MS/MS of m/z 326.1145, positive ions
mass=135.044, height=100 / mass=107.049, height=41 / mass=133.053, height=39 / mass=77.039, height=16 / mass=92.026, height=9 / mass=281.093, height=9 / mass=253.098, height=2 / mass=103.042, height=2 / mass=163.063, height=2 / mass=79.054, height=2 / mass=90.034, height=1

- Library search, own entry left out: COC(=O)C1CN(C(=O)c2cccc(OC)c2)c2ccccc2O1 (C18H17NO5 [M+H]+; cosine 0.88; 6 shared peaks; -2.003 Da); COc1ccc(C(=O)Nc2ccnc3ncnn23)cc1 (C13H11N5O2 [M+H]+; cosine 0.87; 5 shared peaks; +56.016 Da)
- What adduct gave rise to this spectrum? [M+H]+
- Empirical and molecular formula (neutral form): C17H15N3O4
- Molecular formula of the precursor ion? C17H16N3O4+
- Give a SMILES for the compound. COc1ccc(-c2nonc2NC(=O)c2cccc(OC)c2)cc1
- Which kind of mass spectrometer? Bruker timsTOF Pro 2
- CE: 40 eV
- CCS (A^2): 175.2
